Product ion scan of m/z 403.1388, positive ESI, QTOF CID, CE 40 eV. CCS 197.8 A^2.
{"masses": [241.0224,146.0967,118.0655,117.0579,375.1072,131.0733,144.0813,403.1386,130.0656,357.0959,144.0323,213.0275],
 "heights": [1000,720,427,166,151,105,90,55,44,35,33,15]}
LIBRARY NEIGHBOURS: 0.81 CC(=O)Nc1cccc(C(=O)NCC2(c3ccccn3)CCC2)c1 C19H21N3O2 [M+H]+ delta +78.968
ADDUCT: [M+H]+
FORMULA: C20H17F3N4O2
RDBE: 13
SMILES: O=C(NCC1(c2ccccn2)CCC1)c1cccc(-c2noc(C(F)(F)F)n2)c1
NAME: N-{[1-(pyridin-2-yl)cyclobutyl]methyl}-3-[5-(trifluoromethyl)-1,2,4-oxadiazol-3-yl]benzamide
